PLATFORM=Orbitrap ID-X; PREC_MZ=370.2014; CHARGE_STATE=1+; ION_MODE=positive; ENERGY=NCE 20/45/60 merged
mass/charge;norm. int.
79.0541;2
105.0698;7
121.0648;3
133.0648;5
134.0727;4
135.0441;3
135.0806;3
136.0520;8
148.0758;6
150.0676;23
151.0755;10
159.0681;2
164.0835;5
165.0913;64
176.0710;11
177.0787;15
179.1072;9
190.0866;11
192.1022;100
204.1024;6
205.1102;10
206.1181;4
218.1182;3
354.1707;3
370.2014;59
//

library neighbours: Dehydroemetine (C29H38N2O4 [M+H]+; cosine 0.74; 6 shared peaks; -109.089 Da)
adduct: [M+H]+
formula: C22H27NO4
precursor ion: C22H28NO4+
fragments: 205.1102 C12H15NO2+, 192.1022 C11H14NO2+, 190.0866 C11H12NO2+, 177.0787 C10H11NO2+, 176.0710 C10H10NO2+, 165.0913 C10H13O2+, 151.0755 C9H11O2+, 150.0676 C9H10O2+
name: Corydaline
smiles: COc1cc2c(cc1OC)C1C(C)c3ccc(OC)c(OC)c3CN1CC2
main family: Papaveraceae
